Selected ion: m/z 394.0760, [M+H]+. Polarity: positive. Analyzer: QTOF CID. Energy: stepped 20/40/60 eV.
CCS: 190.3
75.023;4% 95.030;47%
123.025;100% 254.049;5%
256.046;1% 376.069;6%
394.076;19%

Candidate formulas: C21H13ClFN3O2 (+1.8 ppm), C12H12N9O5P (-3.0 ppm), C11H17ClN7O5P (-7.7 ppm); 178 CHNOPSFCl formulas within 10 ppm. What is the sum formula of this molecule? C21H13ClFN3O2. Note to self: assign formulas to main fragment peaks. 123.025 C7H4FO+; 95.030 C6H4F+; 75.023 C6H3+. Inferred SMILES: O=C(Nc1ccc(Cl)cc1-c1nc2ccccc2nc1O)c1cccc(F)c1.
